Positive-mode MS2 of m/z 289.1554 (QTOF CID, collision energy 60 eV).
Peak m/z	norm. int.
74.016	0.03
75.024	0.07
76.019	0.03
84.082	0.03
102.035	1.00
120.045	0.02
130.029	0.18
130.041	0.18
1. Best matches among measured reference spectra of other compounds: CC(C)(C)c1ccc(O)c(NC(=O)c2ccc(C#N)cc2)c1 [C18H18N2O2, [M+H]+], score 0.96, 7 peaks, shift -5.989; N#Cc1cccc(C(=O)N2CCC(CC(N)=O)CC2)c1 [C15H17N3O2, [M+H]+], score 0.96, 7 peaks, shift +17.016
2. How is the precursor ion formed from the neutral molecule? [M+H]+
3. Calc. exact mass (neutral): 288.1474
4. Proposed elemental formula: C16H20N2O3
5. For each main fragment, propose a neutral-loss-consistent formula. 130.041 C9H6O+, 130.029 C8H4NO+, 102.035 C7H4N+
6. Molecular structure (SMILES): c1cc(C(=O)N2CC(COC)OC(C)(C)C2)ccc1C#N
7. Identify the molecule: 4-[6-(methoxymethyl)-2,2-dimethylmorpholine-4-carbonyl]benzonitrile
